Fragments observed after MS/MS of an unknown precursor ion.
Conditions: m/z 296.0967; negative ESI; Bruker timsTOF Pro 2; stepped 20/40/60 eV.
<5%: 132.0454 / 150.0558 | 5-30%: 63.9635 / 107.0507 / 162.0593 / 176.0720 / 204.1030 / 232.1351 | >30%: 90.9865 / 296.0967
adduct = [M-H]-
formula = C14H19NO4S
name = 4-(2-hydroxy-5-methylbenzoyl)-7-methyl-1lambda6,4-thiazepane-1,1-dione
smiles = Cc1ccc(O)c(C(=O)N2CCC(C)S(=O)(=O)CC2)c1
